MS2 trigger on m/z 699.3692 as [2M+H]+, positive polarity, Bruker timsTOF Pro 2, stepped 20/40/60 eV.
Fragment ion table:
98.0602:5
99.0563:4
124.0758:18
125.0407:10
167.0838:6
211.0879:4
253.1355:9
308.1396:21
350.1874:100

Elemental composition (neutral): C18H24FN3O3
Any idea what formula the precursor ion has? C36H49F2N6O6+
Functional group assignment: urea, benzene ring, aryl fluoride
Give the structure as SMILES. Cc1noc(C)c1C(C)NC(=O)NCc1ccc(OC(C)C)c(F)c1
